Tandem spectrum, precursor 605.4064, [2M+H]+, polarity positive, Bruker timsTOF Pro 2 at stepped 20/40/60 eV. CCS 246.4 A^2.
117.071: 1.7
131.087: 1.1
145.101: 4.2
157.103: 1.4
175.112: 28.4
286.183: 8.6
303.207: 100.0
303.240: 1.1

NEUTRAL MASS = 302.1994
FORMULA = C18H26N2O2
FRAGMENTS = 303.207 C18H27N2O2+, 286.183 C18H24NO2+, 175.112 C12H15O+, 145.101 C11H13+
GROUPS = amide; primary amine; benzene ring; piperidine
SMILES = Cc1ccc(C2(C(=O)N3CCCC(N)C3)CCOCC2)cc1
